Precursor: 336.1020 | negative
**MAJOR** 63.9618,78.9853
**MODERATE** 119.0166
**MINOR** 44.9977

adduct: [M+HCOO]-
candidate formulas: C14H17N3O2S (-1.2 ppm), C14H14F5N (-2.9 ppm), C22H13N (-3.4 ppm); 19 CHNOPSFCl formulas within 5 ppm
formula: C14H17N3O2S
fragments: 119.0166 C4H7O2S-, 78.9853 CH3O2S-, 63.9618 O2S-
rdbe: 8
groups: sulfone; benzene ring; pyrimidine
smiles: Cc1ccc2ncnc(NCC3(S(C)(=O)=O)CC3)c2c1
instrument: Orbitrap ID-X
collision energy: NCE 60%
